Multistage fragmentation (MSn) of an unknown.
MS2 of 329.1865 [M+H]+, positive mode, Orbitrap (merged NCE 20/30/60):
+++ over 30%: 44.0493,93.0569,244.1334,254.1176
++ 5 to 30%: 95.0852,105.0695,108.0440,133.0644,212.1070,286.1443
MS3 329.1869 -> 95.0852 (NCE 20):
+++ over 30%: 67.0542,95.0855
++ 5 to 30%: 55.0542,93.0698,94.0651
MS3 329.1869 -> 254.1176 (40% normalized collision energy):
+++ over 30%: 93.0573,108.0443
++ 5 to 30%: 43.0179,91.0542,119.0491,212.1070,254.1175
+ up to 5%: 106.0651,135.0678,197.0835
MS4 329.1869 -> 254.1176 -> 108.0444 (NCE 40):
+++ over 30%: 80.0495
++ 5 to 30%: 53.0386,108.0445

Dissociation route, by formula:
C19H25N2O3+ -(C12H14N2O3)-> C7H11+
C19H25N2O3+ -(C3H9NO)-> C16H16NO2+ -(C10H10O)-> C6H6NO+
Based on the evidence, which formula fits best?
C19H24N2O3
Compound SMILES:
c1cc(NC(=O)CC(C)N)ccc1Oc1ccc(CCOC)cc1
